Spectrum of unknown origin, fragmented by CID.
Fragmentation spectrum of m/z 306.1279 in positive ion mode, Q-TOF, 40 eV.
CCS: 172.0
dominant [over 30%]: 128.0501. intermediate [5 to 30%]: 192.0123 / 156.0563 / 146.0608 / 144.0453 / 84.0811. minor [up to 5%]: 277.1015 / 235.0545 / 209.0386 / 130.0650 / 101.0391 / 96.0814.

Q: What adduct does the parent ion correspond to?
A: [M+H]+
Q: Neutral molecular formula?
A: C15H19N3O2S
Q: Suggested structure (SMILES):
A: NCC1CCCCN1S(=O)(=O)c1cccc2cnccc12
